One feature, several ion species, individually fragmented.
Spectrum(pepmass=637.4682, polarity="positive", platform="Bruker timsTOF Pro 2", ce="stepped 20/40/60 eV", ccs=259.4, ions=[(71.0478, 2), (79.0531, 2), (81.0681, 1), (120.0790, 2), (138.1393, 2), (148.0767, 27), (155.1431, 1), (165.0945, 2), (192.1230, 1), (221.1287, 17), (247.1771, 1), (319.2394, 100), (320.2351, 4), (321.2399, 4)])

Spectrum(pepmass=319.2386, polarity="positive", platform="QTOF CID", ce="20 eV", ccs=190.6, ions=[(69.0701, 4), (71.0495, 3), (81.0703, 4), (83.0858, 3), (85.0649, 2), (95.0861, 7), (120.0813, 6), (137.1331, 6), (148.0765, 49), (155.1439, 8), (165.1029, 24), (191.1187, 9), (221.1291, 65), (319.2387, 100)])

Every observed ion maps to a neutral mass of 318.2305 from 637.4682 as [2M+H]+; 318.2313 from 319.2386 as [M+H]+.
Q: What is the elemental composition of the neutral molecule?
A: C19H30N2O2
Q: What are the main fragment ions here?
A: from the [2M+H]+ precursor, 319.2394 C19H31N2O2+; 221.1287 C12H17N2O2+; 148.0767 C9H10NO+
Q: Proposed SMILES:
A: c1(C(=O)NC)ccc(CNC2CCOC(C(CC)CC)C2)cc1
